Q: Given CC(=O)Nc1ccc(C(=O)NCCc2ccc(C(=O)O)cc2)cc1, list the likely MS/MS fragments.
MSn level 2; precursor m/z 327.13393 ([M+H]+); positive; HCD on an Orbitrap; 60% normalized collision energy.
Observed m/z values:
{"peaks": [[79.05398, 18, "C6H7+"], [92.04928, 9, "C6H6N+"], [94.06490, 11, "C6H8N+"], [95.04890, 18, "C6H7O+"], [103.05399, 59, "C8H7+"], [105.06967, 30, "C8H9+"], [120.04420, 100, "C7H6NO+"], [121.02815, 11, "C7H5O2+"], [121.06463, 15, "C8H9O+"], [131.04897, 70, "C9H7O+"], [131.06020, 12, "C8H7N2+"], [162.05495, 5, "C9H8NO2+"]]}
